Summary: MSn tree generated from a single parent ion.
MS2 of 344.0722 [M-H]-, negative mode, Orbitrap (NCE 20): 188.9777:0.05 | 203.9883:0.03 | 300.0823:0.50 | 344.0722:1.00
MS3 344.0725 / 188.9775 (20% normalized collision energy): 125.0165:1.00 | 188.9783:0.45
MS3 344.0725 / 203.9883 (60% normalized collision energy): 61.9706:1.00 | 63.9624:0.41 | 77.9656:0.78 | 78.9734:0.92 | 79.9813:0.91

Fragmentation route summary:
C15H19ClNO4S-, minus C8H13NO2 gives C7H6ClO2S-
C15H19ClNO4S-, minus C8H12O2 gives C7H7ClNO2S-
1. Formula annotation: C15H20ClNO4S
2. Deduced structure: Cc1ccc(Cl)cc1S(=O)(=O)N1CCCC(CCC(=O)O)C1
3. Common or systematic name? 3-[1-(5-chloro-2-methylbenzenesulfonyl)piperidin-3-yl]propanoic acid
